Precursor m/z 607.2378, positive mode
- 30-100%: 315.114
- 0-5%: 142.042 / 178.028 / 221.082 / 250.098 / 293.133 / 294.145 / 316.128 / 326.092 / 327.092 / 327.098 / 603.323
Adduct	[2M+Na]+
Formula	C15H20N2O2S
Precursor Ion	C30H40N4NaO4S2+
Instrument	Bruker timsTOF Pro 2
Collision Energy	20/40/60 eV combined
Ccs	230.2
